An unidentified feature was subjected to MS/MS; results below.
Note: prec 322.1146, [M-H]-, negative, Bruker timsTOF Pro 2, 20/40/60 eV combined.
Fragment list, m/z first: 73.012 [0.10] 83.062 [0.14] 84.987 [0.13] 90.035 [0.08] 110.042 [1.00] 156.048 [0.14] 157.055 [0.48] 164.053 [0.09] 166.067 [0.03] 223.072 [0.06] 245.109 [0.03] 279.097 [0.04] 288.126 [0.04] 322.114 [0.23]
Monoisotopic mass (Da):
323.1216
Note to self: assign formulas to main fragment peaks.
157.055 C5H9N4S-, 110.042 C6H5FN-, 73.012 C3H5S-
For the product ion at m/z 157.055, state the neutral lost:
C9H8FNO
Suggest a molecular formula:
C14H18FN5OS
Rings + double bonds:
8
What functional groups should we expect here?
amide; thioether; benzene ring; aryl fluoride
Report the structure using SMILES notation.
CCCn1nnnc1CSC(C)C(=O)Nc1cccc(F)c1
Which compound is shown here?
N-(3-fluorophenyl)-2-{[(1-propyl-1H-1,2,3,4-tetrazol-5-yl)methyl]sulfanyl}propanamide
